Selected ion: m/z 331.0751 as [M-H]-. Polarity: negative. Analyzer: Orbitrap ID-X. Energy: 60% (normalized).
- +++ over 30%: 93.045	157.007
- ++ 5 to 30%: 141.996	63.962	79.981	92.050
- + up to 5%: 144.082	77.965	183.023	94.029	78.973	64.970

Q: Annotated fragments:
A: 157.007 C5H5N2O2S-; 141.996 C5H4NO2S-; 63.962 O2S-
Q: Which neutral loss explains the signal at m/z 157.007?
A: C11H10O2
Q: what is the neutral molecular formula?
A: C16H16N2O4S
Q: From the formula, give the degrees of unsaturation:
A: 10
Q: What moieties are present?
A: carboxylic acid, sulfonamide, benzene ring, pyridine
Q: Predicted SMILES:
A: C1CC(NS(=O)(=O)c2cccnc2C(=O)O)Cc2ccccc21
